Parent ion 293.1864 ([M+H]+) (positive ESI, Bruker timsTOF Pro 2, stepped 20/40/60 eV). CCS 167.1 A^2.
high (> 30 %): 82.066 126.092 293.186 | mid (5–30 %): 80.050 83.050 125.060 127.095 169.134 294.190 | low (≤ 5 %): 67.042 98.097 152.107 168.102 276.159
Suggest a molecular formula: C16H24N2O3
What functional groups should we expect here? amide, methoxy, secondary amine, benzene ring, piperidine
Can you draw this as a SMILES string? COc1cccc(OCCNC(=O)CC2CCNCC2)c1
